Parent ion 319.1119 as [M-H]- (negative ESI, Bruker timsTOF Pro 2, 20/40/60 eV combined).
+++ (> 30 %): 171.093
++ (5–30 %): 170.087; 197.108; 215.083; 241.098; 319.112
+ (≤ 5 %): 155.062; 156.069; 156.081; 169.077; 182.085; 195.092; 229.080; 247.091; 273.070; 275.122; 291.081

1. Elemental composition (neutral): C16H20N2O3S
2. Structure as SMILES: CCS(=O)CCNc1c(C(=O)O)cnc2c(C)c(C)ccc12
